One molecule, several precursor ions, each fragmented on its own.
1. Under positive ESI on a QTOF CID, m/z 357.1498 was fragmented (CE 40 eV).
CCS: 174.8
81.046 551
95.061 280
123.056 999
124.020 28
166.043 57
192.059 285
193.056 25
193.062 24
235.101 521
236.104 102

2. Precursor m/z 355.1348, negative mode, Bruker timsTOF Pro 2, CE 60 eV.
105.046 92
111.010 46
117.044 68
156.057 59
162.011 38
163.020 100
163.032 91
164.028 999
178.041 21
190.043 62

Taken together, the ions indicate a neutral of 356.1425 from 357.1498 as [M+H]+, 356.1421 from 355.1348 as [M-H]-.
{"formula": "C17H20N6OS", "fragments": "from the [M+H]+ precursor, 235.101 C11H15N4S+; 192.059 C9H10N3S+; 123.056 C6H7N2O+; 95.061 C5H7N2+; 81.046 C4H5N2+", "smiles": "C1CN(c2ncnc3sc(C)cc23)CCN1C(=O)CCc1c[nH]cn1"}
